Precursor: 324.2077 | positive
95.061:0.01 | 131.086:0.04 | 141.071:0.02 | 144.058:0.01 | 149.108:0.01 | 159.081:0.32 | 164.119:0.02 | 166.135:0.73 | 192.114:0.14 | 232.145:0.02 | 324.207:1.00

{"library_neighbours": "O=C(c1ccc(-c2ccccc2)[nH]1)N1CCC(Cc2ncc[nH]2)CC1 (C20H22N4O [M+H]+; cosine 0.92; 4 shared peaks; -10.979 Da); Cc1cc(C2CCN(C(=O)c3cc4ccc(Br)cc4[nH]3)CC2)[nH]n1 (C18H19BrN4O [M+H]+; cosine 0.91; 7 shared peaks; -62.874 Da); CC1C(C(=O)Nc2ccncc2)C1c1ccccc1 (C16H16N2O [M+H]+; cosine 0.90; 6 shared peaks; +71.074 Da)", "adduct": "[M+H]+", "formula": "C20H25N3O", "precursor_ion": "C20H26N3O+", "fragments": "192.114 C10H14N3O+, 166.135 C9H16N3+, 159.081 C11H11O+, 131.086 C10H11+", "smiles": "Cc1ccccc1C1CC1C(=O)N1CCC(Cc2cnn(C)c2)C1", "name": "1-methyl-4-({1-[2-(2-methylphenyl)cyclopropanecarbonyl]pyrrolidin-3-yl}methyl)-1H-pyrazole", "instrument": "Bruker timsTOF Pro 2", "collision_energy": "20 eV", "ccs": "178.1"}
